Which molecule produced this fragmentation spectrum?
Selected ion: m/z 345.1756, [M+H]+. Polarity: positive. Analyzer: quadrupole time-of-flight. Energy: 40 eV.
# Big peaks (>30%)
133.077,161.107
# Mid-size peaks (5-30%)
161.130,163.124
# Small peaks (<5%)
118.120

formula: C18H24N4OS
smiles: C1CCN(c2ccc(CN3CCOCC3c3nc(C)cs3)cn2)C1
